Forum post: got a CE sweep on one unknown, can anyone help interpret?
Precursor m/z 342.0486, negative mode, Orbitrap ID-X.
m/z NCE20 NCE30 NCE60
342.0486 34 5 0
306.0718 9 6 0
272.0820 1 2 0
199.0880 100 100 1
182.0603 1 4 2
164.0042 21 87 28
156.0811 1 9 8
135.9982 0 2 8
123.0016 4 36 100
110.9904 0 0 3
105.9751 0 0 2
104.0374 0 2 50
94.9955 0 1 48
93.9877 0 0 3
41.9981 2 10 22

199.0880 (C12H11N2O-) is most intense at low collision energy but is overtaken by 123.0016 (C5H3N2S-) at high collision energy.
{"adduct": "[M-H]-", "fragments": "199.0880 C12H11N2O-; 123.0016 C5H3N2S-; 94.9955 C5H3S-; 41.9981 CNO-", "formula": "C17H14ClN3OS", "smiles": "c1(Cl)ccc(C=NNC(=O)CNc2cccc3ccccc23)s1"}
